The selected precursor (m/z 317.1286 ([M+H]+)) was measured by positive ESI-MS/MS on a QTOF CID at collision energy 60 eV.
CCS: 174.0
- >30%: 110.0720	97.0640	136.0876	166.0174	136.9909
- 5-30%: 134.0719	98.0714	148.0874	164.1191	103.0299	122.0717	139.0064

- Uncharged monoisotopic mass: 316.1203
- Report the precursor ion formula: C15H18ClN6+
- Propose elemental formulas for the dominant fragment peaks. 166.0174 C7H5ClN3+, 148.0874 C8H10N3+, 136.9909 C6H2ClN2+, 136.0876 C7H10N3+, 134.0719 C7H8N3+, 110.0720 C5H8N3+, 98.0714 C4H8N3+, 97.0640 C4H7N3+
- Looking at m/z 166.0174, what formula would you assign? C7H5ClN3+
- Proposed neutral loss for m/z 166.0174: C8H13N3
- Identify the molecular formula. C15H17ClN6
- Compute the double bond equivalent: 10
- Substructures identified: aniline nitrogen, nitrile, pyridine, piperidine, aryl chloride
- Assigned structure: Cn1cnnc1CC1CCN(c2ncc(C#N)cc2Cl)CC1
